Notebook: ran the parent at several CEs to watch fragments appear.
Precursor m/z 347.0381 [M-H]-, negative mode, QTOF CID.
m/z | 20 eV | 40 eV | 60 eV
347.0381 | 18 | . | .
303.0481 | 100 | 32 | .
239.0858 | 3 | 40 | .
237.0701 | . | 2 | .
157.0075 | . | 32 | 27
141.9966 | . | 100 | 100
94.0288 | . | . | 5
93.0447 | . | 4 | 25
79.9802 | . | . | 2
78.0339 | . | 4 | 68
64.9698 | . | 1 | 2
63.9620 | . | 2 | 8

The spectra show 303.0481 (C11H15N2O4S2-) as the strongest signal at low energy, with 141.9966 (C5H4NO2S-) taking its place at high energy.
fragments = 303.0481 C11H15N2O4S2-, 239.0858 C11H15N2O2S-, 157.0075 C5H5N2O2S-, 141.9966 C5H4NO2S-, 78.0339 C5H4N-
formula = C12H16N2O6S2
smiles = O=C(O)c1ccc(S(=O)(=O)NCC2CCS(=O)(=O)CC2)cn1
